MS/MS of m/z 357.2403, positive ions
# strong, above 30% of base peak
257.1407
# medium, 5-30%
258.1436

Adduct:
[M+H]+
Which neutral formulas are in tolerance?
C11H30ClFN10 (+0.8 ppm), C19H28N6O (+1.6 ppm), C16H29FN6O2 (-1.6 ppm), C19H33FN2OS (+9.2 ppm); 27 CHNOPSFCl formulas within 10 ppm
Which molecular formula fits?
C19H28N6O
Rings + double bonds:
9
Substructures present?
amide; tertiary amine; aniline nitrogen; benzene ring; piperazine
Enter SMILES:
CN1CCN(C(=O)c2ccc(NCc3cn(C(C)(C)C)nn3)cc2)CC1
Which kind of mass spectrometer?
Bruker timsTOF Pro 2
Which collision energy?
20 eV
Collision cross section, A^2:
202.5
